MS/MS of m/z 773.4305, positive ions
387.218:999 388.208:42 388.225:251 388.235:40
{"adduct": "[2M+H]+", "formula": "C24H26N4O", "fragments": "387.218 C24H27N4O+", "instrument": "Bruker timsTOF Pro 2", "collision_energy": "20 eV", "ccs": "283.5"}
